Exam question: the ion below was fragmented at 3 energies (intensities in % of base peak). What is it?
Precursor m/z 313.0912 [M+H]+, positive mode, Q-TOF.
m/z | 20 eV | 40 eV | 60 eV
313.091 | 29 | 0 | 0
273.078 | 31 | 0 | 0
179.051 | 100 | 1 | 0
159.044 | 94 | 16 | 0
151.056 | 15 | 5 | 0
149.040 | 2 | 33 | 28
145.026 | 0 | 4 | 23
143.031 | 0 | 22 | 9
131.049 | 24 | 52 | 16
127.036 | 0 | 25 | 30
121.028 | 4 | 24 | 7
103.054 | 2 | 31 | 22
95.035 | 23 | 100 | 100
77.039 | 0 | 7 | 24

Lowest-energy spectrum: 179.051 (C10H8FO2+) on top. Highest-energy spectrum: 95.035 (C3H3N4+) on top.
fragments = 273.078 C13H10FN4O2+, 179.051 C10H8FO2+, 145.026 C7H4F3+, 143.031 C7H5F2O+, 131.049 C9H7O+, 127.036 C7H5F2+, 103.054 C8H7+, 95.035 C3H3N4+
formula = C13H11F3N4O2
smiles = N#Cc1ncn(CC(O)COc2ccccc2C(F)(F)F)n1
